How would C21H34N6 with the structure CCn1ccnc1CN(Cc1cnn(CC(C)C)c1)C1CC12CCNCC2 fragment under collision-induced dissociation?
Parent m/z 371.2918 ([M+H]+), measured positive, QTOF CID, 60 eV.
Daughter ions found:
strong (>30%): 81.045 [C4H5N2+]
medium (5-30%): 109.077 [C6H9N2+] 137.108 [C8H13N2+]
